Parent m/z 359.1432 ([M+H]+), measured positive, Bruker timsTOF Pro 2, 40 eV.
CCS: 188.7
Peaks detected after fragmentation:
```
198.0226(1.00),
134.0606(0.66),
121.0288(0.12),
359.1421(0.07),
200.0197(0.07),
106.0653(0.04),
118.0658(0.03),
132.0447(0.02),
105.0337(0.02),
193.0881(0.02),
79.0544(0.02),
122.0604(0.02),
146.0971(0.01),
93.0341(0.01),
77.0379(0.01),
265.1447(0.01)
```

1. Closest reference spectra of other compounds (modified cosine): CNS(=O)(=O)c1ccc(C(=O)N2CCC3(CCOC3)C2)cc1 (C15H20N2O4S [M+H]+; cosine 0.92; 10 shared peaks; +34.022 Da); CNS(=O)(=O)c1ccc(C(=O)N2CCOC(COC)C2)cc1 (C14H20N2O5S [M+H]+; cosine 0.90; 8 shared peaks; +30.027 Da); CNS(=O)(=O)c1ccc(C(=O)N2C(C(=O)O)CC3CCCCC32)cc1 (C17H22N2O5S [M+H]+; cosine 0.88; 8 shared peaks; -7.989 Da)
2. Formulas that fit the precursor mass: C19H22N2O3S (+2.3 ppm), C17H27O4PS (-2.4 ppm), C15H22N2O8 (-4.7 ppm); 90 CHNOPSFCl formulas within 10 ppm
3. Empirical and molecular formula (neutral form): C19H22N2O3S
4. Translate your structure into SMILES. CNS(=O)(=O)c1ccc(C(=O)N2CC(C(C)C)c3ccccc32)cc1
5. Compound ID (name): N-methyl-4-[3-(propan-2-yl)-2,3-dihydro-1H-indole-1-carbonyl]benzene-1-sulfonamide
